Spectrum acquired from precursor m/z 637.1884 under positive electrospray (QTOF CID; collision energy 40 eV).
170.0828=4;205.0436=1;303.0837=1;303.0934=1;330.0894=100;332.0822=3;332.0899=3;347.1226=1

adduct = [2M+Na]+
neutral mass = 307.0991
formula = C14H17N3O3S
rdbe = 8
smiles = C(=O)(NCCCC(=O)O)c1cc(C)n(-c2nccs2)c1C
